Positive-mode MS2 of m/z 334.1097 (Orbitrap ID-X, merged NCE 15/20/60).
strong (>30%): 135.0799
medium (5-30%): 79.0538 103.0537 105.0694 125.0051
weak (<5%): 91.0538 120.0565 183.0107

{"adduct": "[M+H]+", "neutral_mass": "333.1035", "precursor_ion": "C17H20NO4S+", "fragments": "135.0799 C9H11O+; 105.0694 C8H9+; 79.0538 C6H7+", "diagnostic_ions": "91.0538 = benzyl/tropylium", "formula": "C17H19NO4S", "rdbe": "9", "groups": "ester; amide; methoxy; benzene ring; thiophene", "smiles": "COc1ccc(C(C)NC(=O)COC(=O)c2sccc2C)cc1"}
